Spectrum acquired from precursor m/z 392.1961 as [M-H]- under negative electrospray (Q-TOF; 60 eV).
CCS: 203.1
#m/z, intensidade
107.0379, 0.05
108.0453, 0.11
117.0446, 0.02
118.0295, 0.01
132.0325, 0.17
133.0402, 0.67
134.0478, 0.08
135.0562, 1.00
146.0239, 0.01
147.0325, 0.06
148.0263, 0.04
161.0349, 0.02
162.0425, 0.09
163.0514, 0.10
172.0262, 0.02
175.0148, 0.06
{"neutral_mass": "393.2052", "precursor_ion": "C23H26N3O3-", "fragments": "175.0148 C8H3N2O3-; 163.0514 C8H7N2O2-; 162.0425 C8H6N2O2-; 135.0562 C7H7N2O-; 134.0478 C7H6N2O-; 133.0402 C7H5N2O-; 132.0325 C7H4N2O-; 108.0453 C6H6NO-", "formula": "C23H27N3O3", "rdbe": "12", "groups": "amide; lactam; tertiary amine; benzene ring; piperidine", "smiles": "CC(C(=O)Nc1cccc2c1OCC(=O)N2)N1CCC(Cc2ccccc2)CC1", "name": "2-(4-benzylpiperidin-1-yl)-N-(3-oxo-3,4-dihydro-2H-1,4-benzoxazin-8-yl)propanamide"}
